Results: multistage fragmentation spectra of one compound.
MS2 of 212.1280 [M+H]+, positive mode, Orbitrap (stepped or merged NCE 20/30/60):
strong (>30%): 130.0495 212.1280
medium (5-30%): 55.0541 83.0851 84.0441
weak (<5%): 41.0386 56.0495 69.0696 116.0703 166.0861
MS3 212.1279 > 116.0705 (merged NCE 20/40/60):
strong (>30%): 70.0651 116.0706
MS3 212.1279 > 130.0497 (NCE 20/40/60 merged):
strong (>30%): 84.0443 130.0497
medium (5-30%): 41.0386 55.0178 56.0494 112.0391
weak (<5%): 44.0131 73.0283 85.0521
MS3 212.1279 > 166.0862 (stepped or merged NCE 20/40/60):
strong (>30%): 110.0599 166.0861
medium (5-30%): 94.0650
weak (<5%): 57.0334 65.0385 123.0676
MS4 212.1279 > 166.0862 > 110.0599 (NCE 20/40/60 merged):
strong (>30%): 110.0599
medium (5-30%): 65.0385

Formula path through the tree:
C11H18NO3+ -(C6H8O)-> C5H10NO2+
C11H18NO3+ -(C6H10)-> C5H8NO3+
C11H18NO3+ -(C2H6O)-> C9H12NO2+ -(C3H4O)-> C6H8NO+
1. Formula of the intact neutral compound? C11H17NO3
2. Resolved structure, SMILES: O=C(O)C1CC(=O)N(C2CCCCC2)C1
3. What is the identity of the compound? 1-cyclohexyl-5-oxopyrrolidine-3-carboxylic acid
